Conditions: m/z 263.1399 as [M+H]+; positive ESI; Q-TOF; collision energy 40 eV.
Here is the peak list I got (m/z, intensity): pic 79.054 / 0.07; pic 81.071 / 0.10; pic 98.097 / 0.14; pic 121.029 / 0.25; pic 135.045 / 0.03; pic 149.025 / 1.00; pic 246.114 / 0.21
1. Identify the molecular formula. C14H18N2O3
2. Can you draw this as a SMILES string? O=C(O)c1ccc(C(=O)NCC2CCCCN2)cc1
